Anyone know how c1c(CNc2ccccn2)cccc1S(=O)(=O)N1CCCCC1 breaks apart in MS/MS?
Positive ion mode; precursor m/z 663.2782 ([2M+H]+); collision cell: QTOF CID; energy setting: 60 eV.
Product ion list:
332.142	100	C17H22N3O2S+
238.090	65	C12H16NO2S+
183.094	6	C9H15N2S+
138.101	6
91.053	12	C7H7+
Ion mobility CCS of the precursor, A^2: 242.8
